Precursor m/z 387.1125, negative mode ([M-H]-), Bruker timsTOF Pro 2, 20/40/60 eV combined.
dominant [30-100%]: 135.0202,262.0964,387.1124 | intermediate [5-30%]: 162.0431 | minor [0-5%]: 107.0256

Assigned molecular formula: C20H21ClN2O4. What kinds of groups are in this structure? ester; amide; methoxy; benzene ring; pyridine; aryl chloride. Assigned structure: COC(=O)C1(C)CC(C(=O)Nc2ccc(=O)n(Cc3ccc(Cl)cc3)c2)C1.
